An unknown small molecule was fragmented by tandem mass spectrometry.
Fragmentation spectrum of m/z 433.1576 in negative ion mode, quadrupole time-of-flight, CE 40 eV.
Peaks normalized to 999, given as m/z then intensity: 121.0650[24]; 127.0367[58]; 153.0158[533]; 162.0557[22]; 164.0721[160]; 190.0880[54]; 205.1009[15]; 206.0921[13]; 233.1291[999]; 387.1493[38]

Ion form [M+HCOO]-; neutral M computed as 433.1576 - 44.9982 = 388.1594.
Of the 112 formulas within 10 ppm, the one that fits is C21H22F2N2O3 (-1.2 ppm, RDBE 11).
Assign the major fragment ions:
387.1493 C21H21F2N2O3-, loss of formic acid from the adduct (CH2O2)
233.1291 C13H17N2O2-, loss of C9H6F2O3
164.0721 C9H10NO2-, loss of C13H13F2NO3
153.0158 C8H3F2O-, loss of C14H20N2O4
127.0367 C7H5F2-, loss of C15H18N2O5
Result: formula C21H22F2N2O3, SMILES COc1cc(C(=O)N2CCN(C(=O)Cc3ccc(F)c(F)c3)CC2)ccc1C
